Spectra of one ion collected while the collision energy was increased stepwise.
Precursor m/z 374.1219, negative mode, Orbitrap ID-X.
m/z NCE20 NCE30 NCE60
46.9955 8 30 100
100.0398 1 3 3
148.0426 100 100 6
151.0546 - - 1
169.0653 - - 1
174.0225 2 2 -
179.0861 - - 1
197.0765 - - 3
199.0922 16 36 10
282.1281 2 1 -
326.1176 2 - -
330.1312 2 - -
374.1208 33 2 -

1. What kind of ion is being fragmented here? [M-H]-
2. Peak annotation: 199.0922 C14H12F-; 46.9955 CH3S-
3. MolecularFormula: C20H22FNO3S
4. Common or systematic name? Flurbiprofen L-methionine
5. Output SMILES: CSCCC(NC(=O)C(C)c1ccc(-c2ccccc2)c(F)c1)C(=O)O
